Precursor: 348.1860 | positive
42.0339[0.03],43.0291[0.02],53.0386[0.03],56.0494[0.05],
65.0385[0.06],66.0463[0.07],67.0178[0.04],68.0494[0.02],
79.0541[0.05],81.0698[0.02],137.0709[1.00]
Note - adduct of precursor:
[M+H]+
Give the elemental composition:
C17H25N5OS
Main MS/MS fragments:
137.0709 C7H9N2O+, 67.0178 C4H3O+, 66.0463 C5H6+, 65.0385 C5H5+, 56.0494 C3H6N+
In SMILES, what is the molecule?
CCc1nc(CN2CCN(C(=O)c3c(C)nn(C)c3C)CC2)cs1
Which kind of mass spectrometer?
Orbitrap ID-X, MSn scans merged into one pseudo-MS2
Energy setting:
stepped or merged NCE 20/30/40/60
